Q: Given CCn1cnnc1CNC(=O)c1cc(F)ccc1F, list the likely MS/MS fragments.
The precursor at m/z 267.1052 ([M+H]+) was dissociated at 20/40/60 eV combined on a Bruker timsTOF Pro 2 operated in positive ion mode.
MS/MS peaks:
m=82.0399 i=4
m=98.0717 i=3
m=110.0716 i=41
m=113.0200 i=52
m=141.0151 i=100
m=238.0788 i=2
m=267.1058 i=82
